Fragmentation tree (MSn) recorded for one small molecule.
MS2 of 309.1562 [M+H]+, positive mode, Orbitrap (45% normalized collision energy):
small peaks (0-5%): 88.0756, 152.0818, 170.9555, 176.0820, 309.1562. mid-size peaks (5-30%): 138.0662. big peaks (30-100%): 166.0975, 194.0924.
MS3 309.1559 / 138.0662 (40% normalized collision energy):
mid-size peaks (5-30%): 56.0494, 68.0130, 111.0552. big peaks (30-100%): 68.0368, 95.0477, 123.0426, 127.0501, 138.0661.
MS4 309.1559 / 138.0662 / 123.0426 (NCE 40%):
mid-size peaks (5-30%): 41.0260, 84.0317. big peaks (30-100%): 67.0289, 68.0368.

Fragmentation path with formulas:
C14H21N4O4+, minus C8H13NO3 gives C6H8N3O+, minus CH3 gives C5H5N3O+
What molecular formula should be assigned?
C14H20N4O4
Which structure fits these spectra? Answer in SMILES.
COc1cnc(N2CCOC(C(=O)N3CCOCC3)C2)nc1
